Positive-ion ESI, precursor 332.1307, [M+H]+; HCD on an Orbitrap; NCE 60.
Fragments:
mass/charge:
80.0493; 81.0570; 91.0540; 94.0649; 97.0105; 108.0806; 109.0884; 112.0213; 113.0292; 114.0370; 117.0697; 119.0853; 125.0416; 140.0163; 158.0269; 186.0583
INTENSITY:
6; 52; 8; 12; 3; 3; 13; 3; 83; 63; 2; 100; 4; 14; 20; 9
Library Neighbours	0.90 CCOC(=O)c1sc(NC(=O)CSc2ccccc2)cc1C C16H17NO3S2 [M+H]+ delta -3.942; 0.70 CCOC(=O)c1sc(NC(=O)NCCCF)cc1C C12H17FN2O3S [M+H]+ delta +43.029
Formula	C18H21NO3S
Fragments	158.0269 C6H8NO2S+; 140.0163 C6H6NOS+; 119.0853 C9H11+; 114.0370 C5H8NS+; 113.0292 C5H7NS+
Smiles	CCOC(=O)c1sc(NC(=O)Cc2ccc(C)c(C)c2)cc1C
